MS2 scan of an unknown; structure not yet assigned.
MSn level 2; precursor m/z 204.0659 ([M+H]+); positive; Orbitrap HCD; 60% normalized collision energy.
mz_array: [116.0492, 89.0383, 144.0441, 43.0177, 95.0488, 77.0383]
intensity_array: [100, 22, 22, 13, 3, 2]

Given [M+H]+, one obtains M = 204.0659 - 1.0073 = 203.0586 Da.
5 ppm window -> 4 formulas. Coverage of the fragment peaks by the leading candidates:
C11H9NO3 +1.9 ppm, 100%
C6H12F3NOS -2.7 ppm, 8%
C9H11F2NS +2.9 ppm, 15%
C8H10FNO4 -3.8 ppm, 11%
m/z 144.0441 unexplained by C9H11F2NS; explained by C11H9NO3 as C9H6NO+.
Of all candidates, C11H9NO3 explains the product ions best (+1.9 ppm, RDBE 8).
Consistent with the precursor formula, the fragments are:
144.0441 C9H6NO+, loss of C2H4O2
116.0492 C8H6N+, loss of C3H4O3
It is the C11H9NO3 compound drawn as Cc1oc(-c2ccccc2)nc1C(=O)O.
